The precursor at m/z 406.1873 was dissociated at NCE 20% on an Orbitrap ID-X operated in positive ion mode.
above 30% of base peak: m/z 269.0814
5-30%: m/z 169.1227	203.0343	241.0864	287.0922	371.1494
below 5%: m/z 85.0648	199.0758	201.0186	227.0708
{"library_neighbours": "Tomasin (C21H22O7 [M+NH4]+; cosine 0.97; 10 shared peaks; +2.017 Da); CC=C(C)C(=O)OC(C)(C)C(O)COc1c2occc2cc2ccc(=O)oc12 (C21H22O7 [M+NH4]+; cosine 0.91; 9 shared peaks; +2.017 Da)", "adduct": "[M+NH4]+", "neutral_mass": "388.1522", "candidate_formulas": "C18H25FO8 (+0.3 ppm), C10H20F4N10S (+1.4 ppm), C11H22F6N4O4 (-2.7 ppm), C21H24O7 (+3.3 ppm), C17H28F4OS2 (+4.4 ppm); 59 CHNOPSFCl formulas within 5 ppm", "formula": "C21H24O7", "precursor_ion": "C21H28NO7+", "class": "Furanocoumarins", "name": "Heraclenol 2'-O-isovalerate", "smiles": "CC(C)CC(=O)OC(COc1c2occc2cc2ccc(=O)oc12)C(C)(C)O"}
